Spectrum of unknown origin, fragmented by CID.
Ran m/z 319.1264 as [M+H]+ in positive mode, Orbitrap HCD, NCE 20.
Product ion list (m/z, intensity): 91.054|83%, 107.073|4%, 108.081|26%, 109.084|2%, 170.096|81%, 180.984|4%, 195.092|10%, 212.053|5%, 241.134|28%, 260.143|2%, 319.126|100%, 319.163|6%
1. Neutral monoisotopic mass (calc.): 318.1191
2. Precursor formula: C20H19N2S+
3. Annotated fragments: 170.096 C12H12N+; 108.081 C7H10N+; 91.054 C7H7+
4. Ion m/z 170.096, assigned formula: C12H12N+
5. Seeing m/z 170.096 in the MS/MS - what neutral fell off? C8H7NS
6. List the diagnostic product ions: 91.054 = benzyl/tropylium
7. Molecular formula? C20H18N2S
8. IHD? 13
9. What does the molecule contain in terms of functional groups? aniline nitrogen; benzene ring
10. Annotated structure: S=C(NCc1ccccc1)Nc1ccc(-c2ccccc2)cc1
